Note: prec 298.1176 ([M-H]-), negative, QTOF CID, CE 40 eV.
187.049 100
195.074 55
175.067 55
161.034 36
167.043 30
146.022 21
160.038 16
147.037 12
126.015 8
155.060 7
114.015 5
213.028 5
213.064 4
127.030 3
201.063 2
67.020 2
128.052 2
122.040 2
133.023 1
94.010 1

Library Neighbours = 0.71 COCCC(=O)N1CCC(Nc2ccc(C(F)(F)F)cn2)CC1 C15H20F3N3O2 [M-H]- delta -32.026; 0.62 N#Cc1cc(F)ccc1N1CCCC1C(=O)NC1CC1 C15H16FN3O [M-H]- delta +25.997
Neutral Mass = 299.1245
Candidate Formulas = C14H16F3N3O (+1.1 ppm), C12H13N9O (+1.9 ppm), C8H21N5O5S (-4.9 ppm), C17H15F2N3 (+4.9 ppm); 31 CHNOPSFCl formulas within 10 ppm
Formula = C14H16F3N3O
Fragments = 195.074 C10H9F2N2-; 187.049 C8H6F3N2-; 175.067 C10H8FN2-; 167.043 C8H5F2N2-; 161.034 C6H4F3N2-
Groups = amide, pyridine, pyrrolidine, trifluoromethyl
Smiles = c1cc(C(F)(F)F)cnc1N1CCCC1C(=O)NC1CC1
